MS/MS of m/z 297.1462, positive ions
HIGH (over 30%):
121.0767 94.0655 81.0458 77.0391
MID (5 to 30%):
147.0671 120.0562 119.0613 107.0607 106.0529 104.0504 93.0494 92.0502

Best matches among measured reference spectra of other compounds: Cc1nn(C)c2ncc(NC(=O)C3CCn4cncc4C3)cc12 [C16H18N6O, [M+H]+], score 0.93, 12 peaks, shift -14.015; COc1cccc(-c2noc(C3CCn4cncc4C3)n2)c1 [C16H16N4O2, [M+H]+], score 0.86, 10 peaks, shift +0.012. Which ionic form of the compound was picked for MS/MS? [M+H]+. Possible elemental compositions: C15H16N6O (+1.2 ppm), C7H17F5N6O (+1.8 ppm), C10H16F4N6 (+5.6 ppm), C19H20O3 (-7.8 ppm), C17H25ClS (+8.0 ppm); 29 CHNOPSFCl formulas within 10 ppm. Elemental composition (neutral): C15H16N6O. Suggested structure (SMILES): n12cncc1CC(C(=O)Nc1cnc3n[nH]c(C)c3c1)CC2. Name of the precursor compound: N-{3-methyl-1H-pyrazolo[3,4-b]pyridin-5-yl}-5H,6H,7H,8H-imidazo[1,5-a]pyridine-7-carboxamide. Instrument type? Bruker timsTOF Pro 2. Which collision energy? 60 eV. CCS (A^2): 179.0.
